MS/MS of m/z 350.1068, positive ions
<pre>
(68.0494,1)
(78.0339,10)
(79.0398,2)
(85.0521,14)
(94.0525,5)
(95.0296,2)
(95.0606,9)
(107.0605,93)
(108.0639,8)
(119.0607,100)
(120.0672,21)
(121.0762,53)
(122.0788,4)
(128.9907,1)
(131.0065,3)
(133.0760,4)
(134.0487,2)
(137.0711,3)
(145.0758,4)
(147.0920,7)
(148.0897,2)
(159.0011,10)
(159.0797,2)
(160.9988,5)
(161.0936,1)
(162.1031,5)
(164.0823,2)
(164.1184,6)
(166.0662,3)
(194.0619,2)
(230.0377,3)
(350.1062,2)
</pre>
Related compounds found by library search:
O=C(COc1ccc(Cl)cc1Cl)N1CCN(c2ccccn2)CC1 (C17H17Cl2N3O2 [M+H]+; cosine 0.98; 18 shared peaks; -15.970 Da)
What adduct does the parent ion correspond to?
[M+H]+
Which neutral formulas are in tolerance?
C17H17ClFN3O2 (+0.5 ppm), C13H18F2N3O4P (-2.2 ppm), C23H12FN3 (-5.7 ppm); 81 CHNOPSFCl formulas within 10 ppm
Which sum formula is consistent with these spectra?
C17H17ClFN3O2
Give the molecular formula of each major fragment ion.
159.0011 C7H5ClFO+; 121.0762 C7H9N2+; 119.0607 C7H7N2+; 107.0605 C6H7N2+; 85.0521 C4H7NO+
Structure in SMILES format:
O=C(COc1ccc(F)cc1Cl)N1CCN(c2ccccn2)CC1
MS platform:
Bruker timsTOF Pro 2
Which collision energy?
40 eV
CCS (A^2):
170.8
